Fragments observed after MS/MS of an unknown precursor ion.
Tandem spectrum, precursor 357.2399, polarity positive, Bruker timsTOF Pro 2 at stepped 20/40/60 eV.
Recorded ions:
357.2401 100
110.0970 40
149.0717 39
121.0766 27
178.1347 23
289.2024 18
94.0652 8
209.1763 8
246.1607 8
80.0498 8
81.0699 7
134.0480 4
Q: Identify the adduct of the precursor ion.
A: [M+H]+
Q: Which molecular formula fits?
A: C19H28N6O
Q: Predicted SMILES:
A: C(CN1CCC(N(C)C(=O)C2CC2c2cnn(C)c2)CC1)n1cccn1
